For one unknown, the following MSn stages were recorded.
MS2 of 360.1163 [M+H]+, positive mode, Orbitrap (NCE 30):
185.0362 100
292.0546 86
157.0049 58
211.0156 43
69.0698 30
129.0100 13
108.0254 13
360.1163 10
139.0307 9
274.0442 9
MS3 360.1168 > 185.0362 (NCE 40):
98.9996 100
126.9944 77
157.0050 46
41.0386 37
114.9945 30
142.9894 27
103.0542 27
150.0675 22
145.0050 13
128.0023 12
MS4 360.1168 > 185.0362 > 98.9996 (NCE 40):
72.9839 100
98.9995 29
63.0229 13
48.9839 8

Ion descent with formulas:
C17H21ClF2NO3+ -(C8H11F2NO)-> C9H10ClO2+ -(C4H6O2)-> C5H4Cl+
From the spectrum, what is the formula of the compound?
C17H20ClF2NO3
Tentative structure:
O1CCCOc2c(Cl)cc(C(=O)N(CC(F)F)CC3CCC3)cc21
